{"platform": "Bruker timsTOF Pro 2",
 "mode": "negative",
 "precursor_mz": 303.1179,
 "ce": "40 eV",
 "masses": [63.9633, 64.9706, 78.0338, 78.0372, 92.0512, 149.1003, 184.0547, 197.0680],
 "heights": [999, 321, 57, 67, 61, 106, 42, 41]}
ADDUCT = [M-H]-
CANDIDATE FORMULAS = C16H20N2O2S (+2.1 ppm), C13H24ClF3S (+4.1 ppm), C10H22F2N2O4S (-5.5 ppm), C8H17ClN10O (-7.7 ppm), C10H20ClF3N4O (-8.5 ppm); 43 CHNOPSFCl formulas within 10 ppm
FORMULA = C16H20N2O2S
SMILES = O=S(=O)(NCc1cccnc1)c1c(C)c(C)cc(C)c1C
NAME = 2,3,5,6-tetramethyl-N-[(pyridin-3-yl)methyl]benzene-1-sulfonamide
